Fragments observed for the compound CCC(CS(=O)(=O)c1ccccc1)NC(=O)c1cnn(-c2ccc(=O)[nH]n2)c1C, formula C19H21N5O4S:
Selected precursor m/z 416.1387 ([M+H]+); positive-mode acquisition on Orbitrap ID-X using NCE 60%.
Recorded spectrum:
Large (> 30 %) at m/z 203.056 [C9H7N4O2+], 148.050.
Medium (5–30 %) at m/z 146.047.
Small (≤ 5 %) at m/z 175.061 [C8H7N4O+], 136.050, 109.039 [C5H5N2O+], 161.034, 119.060.
